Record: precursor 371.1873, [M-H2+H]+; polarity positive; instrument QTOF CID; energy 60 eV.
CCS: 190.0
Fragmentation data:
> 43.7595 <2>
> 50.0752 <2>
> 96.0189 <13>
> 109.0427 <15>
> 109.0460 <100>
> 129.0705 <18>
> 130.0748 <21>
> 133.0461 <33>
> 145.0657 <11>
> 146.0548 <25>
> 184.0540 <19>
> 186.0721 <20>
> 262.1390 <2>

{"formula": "C20H25FN4O2", "smiles": "CC1(Cc2ccc(F)cc2)CCCN1C(=O)c1cn(C2CCOCC2)nn1"}
